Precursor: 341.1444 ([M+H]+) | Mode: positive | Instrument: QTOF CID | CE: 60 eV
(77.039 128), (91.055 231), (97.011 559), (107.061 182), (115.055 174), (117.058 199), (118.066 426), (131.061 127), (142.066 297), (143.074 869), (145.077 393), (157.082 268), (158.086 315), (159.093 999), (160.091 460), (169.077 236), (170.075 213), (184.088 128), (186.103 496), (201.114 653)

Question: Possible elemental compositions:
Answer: C15H18F6N2 (-0.9 ppm), C18H20N4OS (+3.9 ppm), C12H22ClF5N2O (+8.9 ppm); 59 CHNOPSFCl formulas within 10 ppm
Question: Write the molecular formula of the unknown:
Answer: C18H20N4OS
Question: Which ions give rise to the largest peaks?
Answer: 201.114 C11H13N4+; 186.103 C11H12N3+; 169.077 C11H9N2+; 145.077 C9H9N2+; 97.011 C5H5S+
Question: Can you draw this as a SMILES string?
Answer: c1cc(CNC(=O)CCc2ccsc2)cnc1-n1nc(C)cc1C
